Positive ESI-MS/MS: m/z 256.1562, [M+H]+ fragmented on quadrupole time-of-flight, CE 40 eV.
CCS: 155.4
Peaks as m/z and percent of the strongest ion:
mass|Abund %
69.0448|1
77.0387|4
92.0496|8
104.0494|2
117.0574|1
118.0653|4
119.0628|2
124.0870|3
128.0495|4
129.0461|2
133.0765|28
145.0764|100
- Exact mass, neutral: 255.1484
- Precursor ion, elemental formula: C14H18N5+
- List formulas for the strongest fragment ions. 145.0764 C9H9N2+, 133.0765 C8H9N2+, 128.0495 C9H6N+, 77.0387 C6H5+
- What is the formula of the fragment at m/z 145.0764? C9H9N2+
- From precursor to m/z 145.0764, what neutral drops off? C5H9N3
- Any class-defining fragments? 77.0387 = phenyl
- Predicted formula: C14H17N5
- From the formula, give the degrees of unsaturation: 9
- Functional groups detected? secondary amine, benzene ring, imidazole, pyrazole
- Resolved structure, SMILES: Cn1c(CNCCn2cccn2)nc2ccccc21
